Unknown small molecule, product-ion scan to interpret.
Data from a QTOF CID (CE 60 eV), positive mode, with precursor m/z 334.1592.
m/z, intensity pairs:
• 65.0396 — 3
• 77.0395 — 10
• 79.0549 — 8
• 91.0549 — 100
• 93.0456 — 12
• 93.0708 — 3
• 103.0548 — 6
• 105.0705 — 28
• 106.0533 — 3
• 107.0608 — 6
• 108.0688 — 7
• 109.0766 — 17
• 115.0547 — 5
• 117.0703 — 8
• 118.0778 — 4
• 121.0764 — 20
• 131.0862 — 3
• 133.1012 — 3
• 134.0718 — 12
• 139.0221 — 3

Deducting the [M+H]+ adduct from the precursor gives 334.1592 - 1.0073 = 333.1519 Da.
Taking C17H23N3O2S from the 48 candidates at 10 ppm (+2.5 ppm error, RDBE 8).
Here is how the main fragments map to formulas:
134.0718 C7H8N3+, loss of C10H16O2S
121.0764 C7H9N2+, loss of C10H15NO2S
117.0703 C9H9+, loss of C8H15N3O2S
109.0766 C6H9N2+, loss of C11H15NO2S
93.0456 C5H5N2+, loss of C12H19NO2S
91.0549 C7H7+, loss of C10H17N3O2S; benzyl/tropylium
77.0395 C6H5+, loss of C11H19N3O2S; phenyl
Suggested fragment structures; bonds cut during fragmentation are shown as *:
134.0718 *NCCc1nccnc1C
121.0764 *CCc1nccnc1C
109.0766 *Cc1nccnc1C
93.0456 *c1nccnc1C
Our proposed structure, Cc1nccnc1CCNS(=O)(=O)c1ccc(CC(C)C)cc1, matches the formula C17H23N3O2S.
